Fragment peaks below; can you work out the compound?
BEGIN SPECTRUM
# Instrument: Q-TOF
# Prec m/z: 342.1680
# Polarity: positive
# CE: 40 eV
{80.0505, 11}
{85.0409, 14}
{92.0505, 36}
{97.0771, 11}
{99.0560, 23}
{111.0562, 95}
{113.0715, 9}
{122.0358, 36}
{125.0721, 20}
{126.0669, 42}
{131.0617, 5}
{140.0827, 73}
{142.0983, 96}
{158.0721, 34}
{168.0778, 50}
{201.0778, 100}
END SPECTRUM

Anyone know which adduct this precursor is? [M+H]+. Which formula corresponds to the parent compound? C16H19N7O2. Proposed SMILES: O=C(Nc1ccn(Cc2ccncc2)n1)N1CCN2C(=O)NCC2C1.
